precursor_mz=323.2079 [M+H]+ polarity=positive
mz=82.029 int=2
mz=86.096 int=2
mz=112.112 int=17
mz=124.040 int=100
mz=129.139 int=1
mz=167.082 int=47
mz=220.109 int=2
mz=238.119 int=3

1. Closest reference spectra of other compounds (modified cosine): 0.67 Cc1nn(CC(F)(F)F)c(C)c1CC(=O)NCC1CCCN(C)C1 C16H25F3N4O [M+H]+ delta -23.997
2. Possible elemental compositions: C16H26N4O3 (+0.4 ppm), C11H27ClN8O (+3.1 ppm), C14H31N2O4P (-4.7 ppm), C16H29ClF2N2 (+5.9 ppm), C16H26F4N2 (-8.0 ppm); 17 CHNOPSFCl formulas within 10 ppm
3. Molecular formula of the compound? C16H26N4O3
4. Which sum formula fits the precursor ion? C16H27N4O3+
5. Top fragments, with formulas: 167.082 C8H11N2O2+, 124.040 C6H6NO2+, 112.112 C7H14N+
6. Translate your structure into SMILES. Cc1nc(C(=O)NC(C)C(=O)NCCN2CCCCC2)c(C)o1
7. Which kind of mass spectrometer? Bruker timsTOF Pro 2
8. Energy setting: 40 eV
9. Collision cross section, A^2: 176.6
